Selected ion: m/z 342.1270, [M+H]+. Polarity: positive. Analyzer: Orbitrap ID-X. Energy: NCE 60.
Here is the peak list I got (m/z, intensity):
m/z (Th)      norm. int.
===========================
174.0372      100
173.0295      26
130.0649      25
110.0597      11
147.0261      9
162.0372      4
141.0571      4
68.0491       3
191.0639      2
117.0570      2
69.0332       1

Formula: C18H19N3O2S
Smiles: Cc1noc(C)c1CCC(=O)NCc1cccnc1-c1cccs1
